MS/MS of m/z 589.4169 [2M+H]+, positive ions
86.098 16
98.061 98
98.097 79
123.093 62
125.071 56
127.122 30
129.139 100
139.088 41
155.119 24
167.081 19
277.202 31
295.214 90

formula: C15H26N4O2
fragments: 295.214 C15H27N4O2+, 129.139 C7H17N2+, 98.061 C5H8NO+
groups: amide, tertiary amine, piperazine, pyrazole
smiles: CCC1CN(C)CCN1C(=O)COc1c(C)nn(C)c1C
instrument: Bruker timsTOF Pro 2
collision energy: 60 eV
ccs: 247.2
